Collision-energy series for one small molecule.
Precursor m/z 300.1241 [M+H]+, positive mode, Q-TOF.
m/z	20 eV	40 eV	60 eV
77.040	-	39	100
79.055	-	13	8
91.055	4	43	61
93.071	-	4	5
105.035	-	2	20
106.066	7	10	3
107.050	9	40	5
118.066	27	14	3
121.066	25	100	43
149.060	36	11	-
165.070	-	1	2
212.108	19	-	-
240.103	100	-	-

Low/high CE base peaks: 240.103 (C15H14NO2+) / 77.040 (C6H5+).
Which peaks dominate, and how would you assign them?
240.103 C15H14NO2+; 212.108 C14H14NO+; 149.060 C9H9O2+; 121.066 C8H9O+; 118.066 C8H8N+; 107.050 C7H7O+; 105.035 C7H5O+; 91.055 C7H7+
Provide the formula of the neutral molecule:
C17H17NO4
2D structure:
COC(=O)C(NC(=O)COc1ccccc1)c1ccccc1
